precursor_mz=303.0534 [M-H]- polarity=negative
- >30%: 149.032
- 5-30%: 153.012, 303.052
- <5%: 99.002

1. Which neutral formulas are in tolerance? C11H11F3N4OS (+0.4 ppm), C8H10ClFN8O2 (+2.5 ppm), C10H18F2O4S2 (-2.6 ppm), C15H16Cl2F2 (+3.2 ppm); 34 CHNOPSFCl formulas within 5 ppm
2. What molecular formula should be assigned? C11H11F3N4OS
3. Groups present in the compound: amide; pyrazole; thiazole; trifluoromethyl
4. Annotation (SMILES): Cc1cc(C(F)(F)F)nn1CCC(=O)Nc1nccs1
5. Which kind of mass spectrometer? Orbitrap ID-X
6. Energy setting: NCE 30%
